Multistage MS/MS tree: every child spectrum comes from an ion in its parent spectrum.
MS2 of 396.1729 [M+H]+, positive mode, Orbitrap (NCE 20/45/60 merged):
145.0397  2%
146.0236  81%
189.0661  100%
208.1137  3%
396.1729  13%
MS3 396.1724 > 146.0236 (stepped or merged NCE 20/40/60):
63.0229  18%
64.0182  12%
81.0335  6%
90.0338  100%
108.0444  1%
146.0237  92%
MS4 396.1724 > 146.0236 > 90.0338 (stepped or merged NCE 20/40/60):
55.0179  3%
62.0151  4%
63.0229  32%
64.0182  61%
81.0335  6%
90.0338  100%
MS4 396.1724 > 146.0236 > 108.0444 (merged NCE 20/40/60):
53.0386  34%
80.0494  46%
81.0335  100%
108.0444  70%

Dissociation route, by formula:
C22H23FN3O3+ -(C14H19FN2O)-> C8H4NO2+ -(C2O2)-> C6H4N+
Formula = C22H22FN3O3
Class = Carbonyl compounds
Smiles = O=C(c1ccc(F)cc1)C1CCN(CCn2c(=O)[nH]c3ccccc3c2=O)CC1
Name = Ketanserin
